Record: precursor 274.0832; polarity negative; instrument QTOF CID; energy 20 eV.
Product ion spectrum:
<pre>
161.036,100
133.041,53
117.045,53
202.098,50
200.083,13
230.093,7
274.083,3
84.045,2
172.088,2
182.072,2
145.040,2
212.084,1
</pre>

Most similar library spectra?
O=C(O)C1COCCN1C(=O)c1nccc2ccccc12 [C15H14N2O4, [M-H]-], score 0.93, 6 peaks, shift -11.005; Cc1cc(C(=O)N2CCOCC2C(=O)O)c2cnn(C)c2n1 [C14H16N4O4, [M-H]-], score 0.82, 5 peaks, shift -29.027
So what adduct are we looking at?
[M-H]-
Calculate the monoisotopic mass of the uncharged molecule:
275.0906
What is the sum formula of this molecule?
C13H13N3O4
Major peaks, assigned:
161.036 C8H5N2O2-; 133.041 C7H5N2O-; 117.045 C7H5N2-
Groups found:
carboxylic acid; amide; nitrile; pyridine; morpholine
Structure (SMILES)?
Cc1nc(C(=O)N2CCOCC2C(=O)O)ccc1C#N
What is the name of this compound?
4-(5-cyano-6-methylpyridine-2-carbonyl)morpholine-3-carboxylic acid
